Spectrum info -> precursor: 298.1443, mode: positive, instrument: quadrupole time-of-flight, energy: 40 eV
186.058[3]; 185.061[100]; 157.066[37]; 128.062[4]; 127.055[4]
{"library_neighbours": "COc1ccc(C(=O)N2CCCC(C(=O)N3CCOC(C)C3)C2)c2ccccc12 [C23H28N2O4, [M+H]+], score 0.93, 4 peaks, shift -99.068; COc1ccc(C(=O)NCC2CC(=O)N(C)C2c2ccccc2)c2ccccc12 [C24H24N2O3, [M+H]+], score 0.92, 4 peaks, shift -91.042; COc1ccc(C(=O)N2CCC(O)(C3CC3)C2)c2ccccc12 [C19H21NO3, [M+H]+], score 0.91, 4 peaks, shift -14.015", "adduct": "[M+H-NH3]+", "formula": "C18H22N2O3", "precursor_ion": "C18H20NO3+", "fragments": "186.058 C11H8NO2+, 185.061 C12H9O2+, 157.066 C11H9O+, 128.062 C10H8+, 127.055 C10H7+", "smiles": "COc1ccc(C(=O)NCC2(N)CCOCC2)c2ccccc12"}
